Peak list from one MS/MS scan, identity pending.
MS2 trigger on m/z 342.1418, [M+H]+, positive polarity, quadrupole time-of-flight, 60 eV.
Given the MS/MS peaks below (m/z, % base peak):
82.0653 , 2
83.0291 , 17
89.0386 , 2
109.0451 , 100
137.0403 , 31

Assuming [M+H]+, what neutral mass results? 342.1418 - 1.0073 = 341.1345 Da.
Of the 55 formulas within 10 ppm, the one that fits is C19H17F2N3O (+1.6 ppm, RDBE 12).
Product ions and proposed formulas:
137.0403 C8H6FO+, loss of C11H12FN3
109.0451 C7H6F+, loss of C12H12FN3O; fluorobenzyl
Structure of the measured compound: 4-fluoro-N-{2-[1-(4-fluorophenyl)-1H-pyrazol-3-yl]ethyl}-2-methylbenzamide, C19H17F2N3O, Cc1cc(F)ccc1C(=O)NCCc1ccn(-c2ccc(F)cc2)n1.
